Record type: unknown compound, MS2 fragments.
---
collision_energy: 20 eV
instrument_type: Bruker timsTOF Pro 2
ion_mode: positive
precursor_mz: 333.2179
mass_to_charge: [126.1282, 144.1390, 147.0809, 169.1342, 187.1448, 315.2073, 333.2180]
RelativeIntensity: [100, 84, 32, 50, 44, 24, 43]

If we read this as [M+H]+, the neutral should be 333.2179 - 1.0073 = 332.2106 Da.
19 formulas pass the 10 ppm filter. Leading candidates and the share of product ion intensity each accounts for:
C16H29FN2O4 -1.5 ppm, 83%
C19H28N2O3 +1.9 ppm, 100%
C13H29N6O2P +5.0 ppm, 91%
C12H25FN8O2 +6.5 ppm, 91%
C16H32N2O3S -8.2 ppm, 83%
C19H28N2O3 accounts for the largest share of fragment intensity and is selected (+1.9 ppm, RDBE 7).
Interpreting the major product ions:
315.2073 C19H27N2O2+, loss of water (H2O)
187.1448 C9H19N2O2+, loss of C10H10O
169.1342 C9H17N2O+, loss of C10H12O2
147.0809 C10H11O+, loss of C9H18N2O2
144.1390 C8H18NO+, loss of C11H11NO2
126.1282 C8H16N+, loss of C11H13NO3
Rough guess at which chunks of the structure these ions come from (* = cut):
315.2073 *C(C)(C)CN(CC(*)(C)C)C(=O)NC1CCc2c(OC)cccc21
187.1448 *NC(=O)N1CC(C)(C)OC(C)(C)C1
147.0809 *C1CCc2c(OC)cccc21
144.1390 *N1CC(C)(C)OC(C)(C)C1
The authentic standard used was N-(4-methoxy-2,3-dihydro-1H-inden-1-yl)-2,2,6,6-tetramethylmorpholine-4-carboxamide, C19H28N2O3, SMILES COc1cccc2c1CCC2NC(=O)N1CC(C)(C)OC(C)(C)C1.
